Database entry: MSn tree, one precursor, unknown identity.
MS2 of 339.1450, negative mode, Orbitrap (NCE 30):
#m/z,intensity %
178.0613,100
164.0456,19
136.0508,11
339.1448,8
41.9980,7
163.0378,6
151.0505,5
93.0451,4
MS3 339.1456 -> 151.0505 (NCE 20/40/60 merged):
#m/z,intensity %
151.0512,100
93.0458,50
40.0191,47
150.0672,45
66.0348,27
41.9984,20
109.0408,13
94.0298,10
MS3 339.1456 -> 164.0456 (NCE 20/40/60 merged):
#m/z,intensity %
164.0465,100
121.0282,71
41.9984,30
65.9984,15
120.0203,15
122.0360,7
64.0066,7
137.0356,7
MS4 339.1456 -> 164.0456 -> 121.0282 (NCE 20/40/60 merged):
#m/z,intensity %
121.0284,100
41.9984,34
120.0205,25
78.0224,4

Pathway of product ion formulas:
C18H19N4O3- -(C11H13NO)-> C7H6N3O2- -(C2H3O)-> C5H3N3O-
Precursor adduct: [M-H]-. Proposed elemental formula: C18H20N4O3. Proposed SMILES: Cc1ccc(CCNC(=O)Cn2c(C)nc3onc(C)c3c2=O)cc1. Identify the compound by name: 2-{3,6-DIMETHYL-4-OXO-4H,5H-[1,2]OXAZOLO[5,4-D]PYRIMIDIN-5-YL}-N-[2-(4-METHYLPHENYL)ETHYL]ACETAMIDE.
